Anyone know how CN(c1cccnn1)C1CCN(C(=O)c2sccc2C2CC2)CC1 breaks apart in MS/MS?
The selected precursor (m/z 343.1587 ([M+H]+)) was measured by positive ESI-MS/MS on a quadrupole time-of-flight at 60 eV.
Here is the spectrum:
dominant (>30%): 123.027 [C7H7S+]. intermediate (5-30%): 79.056 [C6H7+],77.040. minor (<5%): 151.022 [C8H7OS+],110.072 [C5H8N3+],97.012 [C5H5S+].
Collision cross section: 182.2
